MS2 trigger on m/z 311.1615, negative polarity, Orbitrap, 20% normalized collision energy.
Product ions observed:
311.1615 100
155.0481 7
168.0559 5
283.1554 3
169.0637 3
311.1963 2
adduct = [M-H]-
neutral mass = 312.1699
candidate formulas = C11H20F4N6 (+0.7 ppm), C16H20N6O (-3.5 ppm), C8H22ClFN10 (-4.4 ppm); 15 CHNOPSFCl formulas within 5 ppm
formula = C16H20N6O
precursor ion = C16H19N6O-
groups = tertiary amine, benzene ring, morpholine, imidazole
smiles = CC1CN(Cc2cn(-c3ccc4nc[nH]c4c3)nn2)CC(C)O1
